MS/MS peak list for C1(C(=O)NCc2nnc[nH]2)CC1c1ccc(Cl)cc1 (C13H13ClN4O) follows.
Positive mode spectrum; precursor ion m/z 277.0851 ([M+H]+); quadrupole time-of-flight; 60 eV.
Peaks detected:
mz: 144.058; 126.047; 125.016; 116.062; 115.055; 89.039; 82.040
int: 45; 9; 5; 65; 100; 4; 8
